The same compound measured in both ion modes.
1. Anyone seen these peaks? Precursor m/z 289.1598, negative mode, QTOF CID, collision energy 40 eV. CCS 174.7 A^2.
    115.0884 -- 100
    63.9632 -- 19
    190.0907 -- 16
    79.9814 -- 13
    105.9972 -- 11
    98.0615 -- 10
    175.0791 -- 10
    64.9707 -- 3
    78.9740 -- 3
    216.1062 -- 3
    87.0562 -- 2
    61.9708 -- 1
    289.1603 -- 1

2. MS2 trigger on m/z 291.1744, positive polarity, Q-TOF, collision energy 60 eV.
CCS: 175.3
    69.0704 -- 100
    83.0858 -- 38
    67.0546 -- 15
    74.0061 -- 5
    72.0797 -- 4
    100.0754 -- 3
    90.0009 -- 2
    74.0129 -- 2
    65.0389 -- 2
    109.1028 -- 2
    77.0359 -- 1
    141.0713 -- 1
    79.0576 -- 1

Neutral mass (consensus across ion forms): 290.1671 from 289.1598 as [M-H]-, 290.1671 from 291.1744 as [M+H]+
- Best-fit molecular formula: C13H26N2O3S
- Dominant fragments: from the [M+H]+ precursor, 83.0858 C6H11+, 74.0061 C2H4NS+, 72.0797 C4H10N+, 69.0704 C5H9+, 67.0546 C5H7+
- SMILES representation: CCNC(=O)C(C)NS(=O)(=O)CCC1CCCCC1
